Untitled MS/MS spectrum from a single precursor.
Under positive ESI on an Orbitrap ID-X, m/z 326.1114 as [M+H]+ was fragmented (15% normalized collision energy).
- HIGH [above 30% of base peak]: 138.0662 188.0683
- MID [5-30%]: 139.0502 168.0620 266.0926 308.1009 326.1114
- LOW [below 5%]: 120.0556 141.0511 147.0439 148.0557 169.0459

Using [M+H]+, the arithmetic 326.1114 - 1.0073 gives 325.1041 Da for M.
Taking C15H14F3N3O2 from the 32 candidates at 5 ppm (+1.0 ppm error, RDBE 9).
My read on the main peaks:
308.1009 C15H13F3N3O+, loss of water (H2O)
266.0926 C15H12N3O2+, loss of F3H3
188.0683 C9H9F3N+, loss of C6H6N2O2
169.0459 C9H7F2O+, loss of C6H8FN3O
168.0620 C9H8F2N+, loss of C6H7FN2O2
147.0439 C9H7O2+, loss of C6H8F3N3
141.0511 C8H7F2+, loss of C7H8FN3O2
138.0662 C6H8N3O+, loss of C9H7F3O
120.0556 C6H6N3+, loss of C9H9F3O2
Our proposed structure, c1ccc(C(CO)NC(=O)c2cnc(C)cn2)c(C(F)(F)F)c1, matches the formula C15H14F3N3O2.
